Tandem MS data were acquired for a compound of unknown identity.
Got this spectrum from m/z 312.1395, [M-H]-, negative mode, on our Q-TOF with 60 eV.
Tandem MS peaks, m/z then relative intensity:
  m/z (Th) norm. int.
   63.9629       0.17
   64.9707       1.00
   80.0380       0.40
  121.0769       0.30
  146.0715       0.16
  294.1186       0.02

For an [M-H]- ion, the uncharged species has mass 312.1395 + 1.0073 = 313.1468 Da.
The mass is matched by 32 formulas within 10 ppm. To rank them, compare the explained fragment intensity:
C14H23N3O3S +2.4 ppm, 99%
C12H28NO4PS -2.8 ppm, 91%
C8H24N7O2PS +5.7 ppm, 91%
C11H24FN3O4S -1.2 ppm, 77%
C11H27N3O3S2 -8.3 ppm, 57%
Preferred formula C14H23N3O3S -- +2.4 ppm, RDBE 5, strongest fragment support.
Going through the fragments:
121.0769 C7H9N2-, loss of C7H13NO3S
80.0380 C4H4N2-, loss of C10H18NO3S
64.9707 HO2S-, loss of C14H21N3O
63.9629 O2S-, loss of C14H22N3O
Substructures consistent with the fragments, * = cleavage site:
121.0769 *C1CCc2nccn2C1
It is N-({5H,6H,7H,8H-imidazo[1,2-a]pyridin-6-yl}methyl)-2-(oxolan-2-yl)ethane-1-sulfonamide, C14H23N3O3S; SMILES string O=S(=O)(CCC1CCCO1)NCC1CCc2nccn2C1.
